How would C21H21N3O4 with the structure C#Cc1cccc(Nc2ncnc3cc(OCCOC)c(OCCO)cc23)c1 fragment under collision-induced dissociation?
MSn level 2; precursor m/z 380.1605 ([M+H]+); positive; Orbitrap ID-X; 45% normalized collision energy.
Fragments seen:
59.0492; 4 (C3H7O+) | 250.0979; 8 (C15H12N3O+) | 276.0774; 5 (C16H10N3O2+) | 277.0853; 4 | 278.0930; 100 (C16H12N3O2+) | 304.1086; 6 (C18H14N3O2+) | 322.1192; 5 (C18H16N3O3+) | 336.1346; 9 (C19H18N3O3+)
